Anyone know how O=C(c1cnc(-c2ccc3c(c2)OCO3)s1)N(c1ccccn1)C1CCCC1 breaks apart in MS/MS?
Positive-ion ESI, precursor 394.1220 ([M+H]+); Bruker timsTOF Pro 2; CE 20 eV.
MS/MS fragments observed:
121.0400   6 C6H5N2O+, 179.0276   34, 206.0272   4 C10H8NO2S+, 231.0225   8 C11H7N2O2S+, 232.0133   2, 247.0904   64, 326.0604   8 C16H12N3O3S+, 394.1225   100 C21H20N3O3S+
Collision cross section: 197.1
